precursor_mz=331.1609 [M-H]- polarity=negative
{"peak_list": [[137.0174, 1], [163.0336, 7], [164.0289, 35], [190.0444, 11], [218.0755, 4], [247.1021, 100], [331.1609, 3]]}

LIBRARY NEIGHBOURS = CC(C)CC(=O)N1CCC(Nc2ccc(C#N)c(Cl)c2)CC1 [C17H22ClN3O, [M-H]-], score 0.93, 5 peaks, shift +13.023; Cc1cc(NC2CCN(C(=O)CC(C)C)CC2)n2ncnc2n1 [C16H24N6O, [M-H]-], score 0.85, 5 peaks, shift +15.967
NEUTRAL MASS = 332.1671
CANDIDATE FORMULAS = C13H27ClF2N2O3 (+1.1 ppm), C15H29N2O2PS (-1.7 ppm), C17H24N4OS (+3.3 ppm); 34 CHNOPSFCl formulas within 10 ppm
FORMULA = C17H24N4OS
FRAGMENTS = 247.1021 C12H15N4S-, 190.0444 C9H8N3S-, 164.0289 C7H6N3S-
SMILES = Cc1csc2ncnc(NC3CCN(C(=O)CC(C)C)CC3)c12
INSTRUMENT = Bruker timsTOF Pro 2
COLLISION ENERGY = 40 eV
CCS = 189.1
